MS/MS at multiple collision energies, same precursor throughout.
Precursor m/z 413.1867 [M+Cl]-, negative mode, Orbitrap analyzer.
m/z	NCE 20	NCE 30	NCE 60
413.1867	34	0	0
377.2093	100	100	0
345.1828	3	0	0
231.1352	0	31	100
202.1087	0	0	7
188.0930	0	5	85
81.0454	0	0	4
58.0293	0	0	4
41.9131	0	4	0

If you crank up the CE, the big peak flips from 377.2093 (C21H25N6O-) to 231.1352 (C11H15N6-).
{"fragments": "377.2093 C21H25N6O-; 231.1352 C11H15N6-; 188.0930 C9H10N5-", "formula": "C21H26N6O", "smiles": "Cc1nc(NCCNC(=O)CCCc2ccccc2)cc(-n2ccnc2C)n1"}
